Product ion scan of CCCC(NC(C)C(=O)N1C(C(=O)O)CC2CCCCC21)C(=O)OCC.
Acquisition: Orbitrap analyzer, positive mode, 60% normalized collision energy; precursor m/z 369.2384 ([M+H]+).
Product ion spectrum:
44.049 5
55.054 6
56.049 23
72.080 16
74.023 4
98.096 100
124.112 6
172.133 6
